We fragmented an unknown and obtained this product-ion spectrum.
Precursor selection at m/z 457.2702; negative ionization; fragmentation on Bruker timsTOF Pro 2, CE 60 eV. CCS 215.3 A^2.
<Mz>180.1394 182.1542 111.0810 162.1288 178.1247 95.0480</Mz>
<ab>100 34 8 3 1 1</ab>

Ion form [M+HCOO]-; neutral M computed as 457.2702 - 44.9982 = 412.2720.
Formula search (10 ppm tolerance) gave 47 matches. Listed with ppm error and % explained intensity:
C25H36N2O3 -1.4 ppm, 100%
C21H32N8O +5.1 ppm, 100%
C21H40N4S2 +6.2 ppm, 100%
Equal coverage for C25H36N2O3 and C21H32N8O in the MS/MS; the formula we report is C25H36N2O3 (-1.4 ppm, RDBE 9).
How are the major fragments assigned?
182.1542 C11H20NO-, loss of C15H17NO4
180.1394 C11H18NO-, loss of C15H19NO4
111.0810 C7H11O-, loss of C19H26N2O4
Which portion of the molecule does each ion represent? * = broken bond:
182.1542 *N1CCCC1C1CC(C)CCC1O
180.1394 *N1CCCC1C1CC(C)CCC1O
111.0810 *C1CC(C)CCC1O
ID: CC1CCC(O)C(C2CCCN2C(=O)C(=O)NC2CCCC(c3ccccc3)C2)C1  FORMULA: C25H36N2O3
